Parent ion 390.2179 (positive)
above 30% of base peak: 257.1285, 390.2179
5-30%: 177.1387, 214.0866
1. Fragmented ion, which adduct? [M+H]+
2. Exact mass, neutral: 389.2103
3. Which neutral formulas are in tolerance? C24H27N3O2 (+0.8 ppm), C14H25F2N9O2 (+1.8 ppm), C15H34Cl2FN5O (-4.7 ppm); 31 CHNOPSFCl formulas within 5 ppm
4. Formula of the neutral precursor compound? C24H27N3O2
5. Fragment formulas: 257.1285 C15H17N2O2+, 214.0866 C13H12NO2+, 177.1387 C11H17N2+
6. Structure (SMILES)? Cc1ccc2cc(CCC(=O)NCCN3CCc4ccccc4C3)c(=O)[nH]c2c1
7. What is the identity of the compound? 3-(2-HYDROXY-7-METHYLQUINOLIN-3-YL)-N-[2-(1,2,3,4-TETRAHYDROISOQUINOLIN-2-YL)ETHYL]PROPANAMIDE
8. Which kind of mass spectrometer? Orbitrap ID-X
9. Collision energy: 20% (normalized)
